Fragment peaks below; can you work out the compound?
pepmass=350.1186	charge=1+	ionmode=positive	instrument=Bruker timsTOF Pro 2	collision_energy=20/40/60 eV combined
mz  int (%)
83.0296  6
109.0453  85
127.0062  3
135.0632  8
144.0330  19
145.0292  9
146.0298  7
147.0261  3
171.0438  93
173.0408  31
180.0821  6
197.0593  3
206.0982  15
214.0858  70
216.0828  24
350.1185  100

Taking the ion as [M+H]+, the neutral mass is 350.1186 - 1.0073 = 349.1113 Da.
Mass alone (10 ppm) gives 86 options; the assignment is C16H17ClFN5O, error +2.2 ppm, RDBE 10.
Fragments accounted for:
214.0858 C8H13ClN5+, loss of C8H5FO
206.0982 C12H13FNO+, loss of C4H5ClN4
197.0593 C8H10ClN4+, loss of C8H8FNO
180.0821 C10H11FNO+, loss of C6H7ClN4
109.0453 C7H6F+, loss of C9H12ClN5O; fluorobenzyl
Bond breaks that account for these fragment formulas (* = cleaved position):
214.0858 *N1CCN(c2ncnc(N)c2Cl)CC1
206.0982 *CCN(CC*)C(=O)Cc1ccccc1F
109.0453 *Cc1ccccc1F
Final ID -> Nc1ncnc(N2CCN(C(=O)Cc3ccccc3F)CC2)c1Cl | C16H17ClFN5O
